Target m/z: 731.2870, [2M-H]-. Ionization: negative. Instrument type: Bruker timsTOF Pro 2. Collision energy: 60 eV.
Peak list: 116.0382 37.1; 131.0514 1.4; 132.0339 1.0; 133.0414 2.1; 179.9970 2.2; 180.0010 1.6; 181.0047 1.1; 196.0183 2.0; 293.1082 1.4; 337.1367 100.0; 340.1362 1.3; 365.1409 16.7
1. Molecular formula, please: C15H22N6O3S
2. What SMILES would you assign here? c1(S(=O)(=O)NCCN2CC(C)OC(C)C2)cccc(-n2cnnn2)c1
3. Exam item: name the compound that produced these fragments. N-[2-(2,6-dimethylmorpholin-4-yl)ethyl]-3-(1H-1,2,3,4-tetrazol-1-yl)benzene-1-sulfonamide
